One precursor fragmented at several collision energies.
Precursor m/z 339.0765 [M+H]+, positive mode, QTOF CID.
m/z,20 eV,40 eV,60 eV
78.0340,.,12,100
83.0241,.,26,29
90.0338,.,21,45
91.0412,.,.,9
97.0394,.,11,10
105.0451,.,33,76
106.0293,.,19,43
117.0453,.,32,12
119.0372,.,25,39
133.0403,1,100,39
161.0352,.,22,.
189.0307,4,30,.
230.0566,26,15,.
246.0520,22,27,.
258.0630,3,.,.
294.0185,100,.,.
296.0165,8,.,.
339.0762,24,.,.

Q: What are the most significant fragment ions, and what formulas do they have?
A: 294.0185 C11H8N3O5S+; 230.0566 C11H8N3O3+; 106.0293 C6H4NO+; 97.0394 C4H5N2O+; 90.0338 C6H4N+; 83.0241 C3H3N2O+
Q: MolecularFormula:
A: C13H14N4O5S
Q: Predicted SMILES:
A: o1nc(C)nc1Cn1c(=O)oc2cc(S(=O)(=O)N(C)C)ccc21
